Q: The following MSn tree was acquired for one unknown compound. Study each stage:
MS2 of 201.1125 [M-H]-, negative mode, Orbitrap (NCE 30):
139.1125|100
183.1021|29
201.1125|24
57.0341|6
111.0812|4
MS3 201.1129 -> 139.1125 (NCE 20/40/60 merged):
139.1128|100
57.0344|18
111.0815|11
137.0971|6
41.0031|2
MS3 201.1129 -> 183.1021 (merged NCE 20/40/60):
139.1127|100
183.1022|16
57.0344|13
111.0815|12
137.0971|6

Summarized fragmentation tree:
C10H17O4- -(CH2O3)-> C9H15O-
C10H17O4- -(H2O)-> C10H15O3-
Formula: C10H18O4
Class: Fatty acids and conjugates
Smiles: O=C(O)CCCCCCCCC(=O)O
Name: sebacic acid
